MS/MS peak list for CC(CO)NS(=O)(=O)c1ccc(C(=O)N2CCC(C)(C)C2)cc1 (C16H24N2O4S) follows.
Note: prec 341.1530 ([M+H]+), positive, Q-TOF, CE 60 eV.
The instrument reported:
mass=104.026;height=100 [C7H4O+] mass=187.100;height=56 [C12H13NO+] mass=184.008;height=54 [C7H6NO3S+] mass=159.105;height=43 [C11H13N+] mass=118.066;height=42 [C8H8N+] mass=184.991;height=40 mass=121.029;height=35 mass=174.128;height=33 [C12H16N+] mass=203.131;height=27 [C13H17NO+] mass=120.045;height=27 [C7H6NO+]
mass=117.058;height=27 [C8H7N+]
CCS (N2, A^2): 187.9
